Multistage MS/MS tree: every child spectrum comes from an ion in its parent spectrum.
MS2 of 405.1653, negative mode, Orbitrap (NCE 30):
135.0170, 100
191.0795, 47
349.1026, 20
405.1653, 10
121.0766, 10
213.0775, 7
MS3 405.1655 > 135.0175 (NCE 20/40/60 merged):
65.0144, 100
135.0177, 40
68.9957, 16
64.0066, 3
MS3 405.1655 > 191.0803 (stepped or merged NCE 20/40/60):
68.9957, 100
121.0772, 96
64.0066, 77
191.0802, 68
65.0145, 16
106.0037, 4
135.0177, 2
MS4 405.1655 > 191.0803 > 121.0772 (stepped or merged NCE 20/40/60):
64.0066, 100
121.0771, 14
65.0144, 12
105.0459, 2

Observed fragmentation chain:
C19H20F3N6O- -(C15H18N4O)-> C4H2F3N2-
C19H20F3N6O- -(C11H10N4O)-> C8H10F3N2- -(CHF3)-> C7H9N2-
Question: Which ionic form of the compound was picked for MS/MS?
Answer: [M-H]-
Question: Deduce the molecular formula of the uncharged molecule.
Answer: C19H21F3N6O
Question: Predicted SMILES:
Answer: Cc1cc(C)n(-c2ccc(NC(=O)c3cnn(C(C)(C)C)c3C(F)(F)F)cn2)n1
